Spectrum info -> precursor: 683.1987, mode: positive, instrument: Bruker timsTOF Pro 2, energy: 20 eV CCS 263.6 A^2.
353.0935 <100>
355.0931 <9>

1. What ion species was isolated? [2M+Na]+
2. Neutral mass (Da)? 330.1038
3. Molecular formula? C17H18N2O3S
